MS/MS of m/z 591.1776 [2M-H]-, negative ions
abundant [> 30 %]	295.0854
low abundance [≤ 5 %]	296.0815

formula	C14H17ClN2O3
precursor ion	C28H33Cl2N4O6-
fragments	295.0854 C14H16ClN2O3-
instrument	Bruker timsTOF Pro 2
collision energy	20 eV
ccs	233.4
